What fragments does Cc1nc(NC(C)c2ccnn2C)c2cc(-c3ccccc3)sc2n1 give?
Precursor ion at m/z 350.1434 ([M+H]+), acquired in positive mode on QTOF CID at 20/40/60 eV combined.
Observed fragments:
strong (>30%): 242.076
medium (5-30%): 109.077 140.050 168.069 198.038 225.049 350.144
weak (<5%): 174.038 200.049 201.049
